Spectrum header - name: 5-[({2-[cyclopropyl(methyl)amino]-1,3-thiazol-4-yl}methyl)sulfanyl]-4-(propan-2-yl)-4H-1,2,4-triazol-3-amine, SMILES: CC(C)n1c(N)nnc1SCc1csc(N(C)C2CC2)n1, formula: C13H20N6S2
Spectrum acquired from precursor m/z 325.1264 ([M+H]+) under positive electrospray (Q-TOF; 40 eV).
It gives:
strong (>30%): 68.0499 70.0655 100.0222 112.0222 126.0380 133.0766 134.0848 136.0223 138.0383 152.0412 167.0645
medium (5-30%): 70.9953 85.0108 93.0580 94.0656 95.0612 98.0064 107.0735 140.0539 151.0329
CCS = 173.2
